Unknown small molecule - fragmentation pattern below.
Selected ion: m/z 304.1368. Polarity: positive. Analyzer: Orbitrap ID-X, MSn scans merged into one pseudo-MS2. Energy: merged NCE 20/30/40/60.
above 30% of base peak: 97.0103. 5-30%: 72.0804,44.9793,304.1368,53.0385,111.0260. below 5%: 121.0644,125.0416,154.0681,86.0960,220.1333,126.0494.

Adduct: [M+H]+
Formula: C17H21NO2S
Smiles: c1cccc(OC(C)C(=O)N(CCC)Cc2ccsc2)c1
